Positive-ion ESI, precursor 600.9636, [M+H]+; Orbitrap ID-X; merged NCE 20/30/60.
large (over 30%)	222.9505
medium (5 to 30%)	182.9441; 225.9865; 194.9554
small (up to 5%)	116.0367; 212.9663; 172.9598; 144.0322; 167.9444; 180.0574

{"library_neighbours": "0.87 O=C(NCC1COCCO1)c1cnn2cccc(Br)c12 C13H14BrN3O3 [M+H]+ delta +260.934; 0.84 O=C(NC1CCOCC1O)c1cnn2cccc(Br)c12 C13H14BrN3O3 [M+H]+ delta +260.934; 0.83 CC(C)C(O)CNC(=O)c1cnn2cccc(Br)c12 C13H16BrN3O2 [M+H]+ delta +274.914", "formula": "C25H19Br2ClN4O2", "precursor_ion": "C25H20Br2ClN4O2+", "fragments": "225.9865 C9H9BrNO+, 222.9505 C8H4BrN2O+, 194.9554 C7H4BrN2+, 182.9441 C7H4BrO+, 116.0367 C7H4N2+", "smiles": "O=C(c1cnn2cc(Br)ccc12)N1CCN(C(=O)c2ccc(Br)cc2)C(c2ccc(Cl)cc2)C1", "name": "eIF4A3-IN-2"}
